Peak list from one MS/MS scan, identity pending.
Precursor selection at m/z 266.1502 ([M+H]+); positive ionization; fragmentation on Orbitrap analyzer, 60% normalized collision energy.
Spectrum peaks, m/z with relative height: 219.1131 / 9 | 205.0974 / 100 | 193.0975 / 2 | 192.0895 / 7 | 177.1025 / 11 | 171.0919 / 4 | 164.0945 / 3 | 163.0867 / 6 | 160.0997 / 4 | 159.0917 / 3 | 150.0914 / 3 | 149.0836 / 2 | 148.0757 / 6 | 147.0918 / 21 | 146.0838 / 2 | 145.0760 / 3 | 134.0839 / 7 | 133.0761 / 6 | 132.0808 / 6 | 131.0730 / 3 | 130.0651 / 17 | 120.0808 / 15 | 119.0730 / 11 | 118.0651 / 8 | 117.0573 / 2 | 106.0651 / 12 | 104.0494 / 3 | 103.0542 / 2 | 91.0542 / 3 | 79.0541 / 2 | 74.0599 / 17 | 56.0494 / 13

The [M+H]+ assignment implies a neutral mass of 266.1502 - 1.0073 = 265.1429 Da.
With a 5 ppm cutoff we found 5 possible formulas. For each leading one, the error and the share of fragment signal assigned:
C13H19N3O3 +1.1 ppm, 99%
C10H20FN3O4 -3.2 ppm, 10%
C8H20ClN7O +4.3 ppm, 48%
C7H20N7O2P +5.0 ppm, 89%
Second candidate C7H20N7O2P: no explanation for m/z 219.1131. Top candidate C13H19N3O3: C12H15N2O2+.
Formula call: C13H19N3O3 | +1.1 ppm | RDBE 6
Assign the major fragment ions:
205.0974 C11H13N2O2+, loss of C2H7NO
177.1025 C10H13N2O+, loss of C3H7NO2
147.0918 C9H11N2+, loss of C4H9NO3
130.0651 C9H8N+, loss of C4H12N2O3
120.0808 C8H10N+, loss of C5H10N2O3
119.0730 C8H9N+, loss of C5H11N2O3
106.0651 C7H8N+, loss of C6H12N2O3
74.0599 C3H8NO+, loss of C10H12N2O2
56.0494 C3H6N+, loss of C10H14N2O3
Which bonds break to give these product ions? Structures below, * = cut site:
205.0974 *CNc1ccc(N2CCOCC2=O)cc1
147.0918 *c1ccc(NCC(*)CN)cc1
106.0651 *CNc1ccc(*)cc1
74.0599 *CC(O)CN
Confirmed: NCC(O)CNc1ccc(N2CCOCC2=O)cc1 (C13H19N3O3).
